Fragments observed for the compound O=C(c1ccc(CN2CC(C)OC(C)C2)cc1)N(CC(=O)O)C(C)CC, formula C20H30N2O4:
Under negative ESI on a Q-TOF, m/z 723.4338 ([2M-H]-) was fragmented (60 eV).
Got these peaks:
[204.140; 100 C13H18NO- / 261.161; 37 C15H21N2O2- / 299.211; 11 C19H27N2O- / 315.208; 47 C19H27N2O2- / 317.223; 18 C19H29N2O2- / 361.213; 30 C20H29N2O4-]
